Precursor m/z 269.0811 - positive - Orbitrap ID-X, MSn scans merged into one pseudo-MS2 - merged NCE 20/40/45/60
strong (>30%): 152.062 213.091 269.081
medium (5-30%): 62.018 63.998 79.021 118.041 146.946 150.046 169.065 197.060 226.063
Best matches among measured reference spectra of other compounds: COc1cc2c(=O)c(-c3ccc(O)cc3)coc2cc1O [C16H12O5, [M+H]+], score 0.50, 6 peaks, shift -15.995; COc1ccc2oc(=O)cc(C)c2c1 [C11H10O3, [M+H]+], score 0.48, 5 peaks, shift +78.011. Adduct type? [M+H-H2O]+. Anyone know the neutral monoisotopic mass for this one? 286.0841. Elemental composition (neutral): C16H14O5. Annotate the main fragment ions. 226.063 C14H10O3+, 213.091 C14H13O2+, 197.060 C13H9O2+, 169.065 C12H9O+, 118.041 C8H6O+. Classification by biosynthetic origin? Shikimates and Phenylpropanoids / Flavonoids / Flavanones. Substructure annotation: ketone, phenol, methoxy, benzene ring. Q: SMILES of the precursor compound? COc1ccc(C2CC(=O)c3c(O)cc(O)cc3O2)cc1. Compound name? Isosakuranetin.
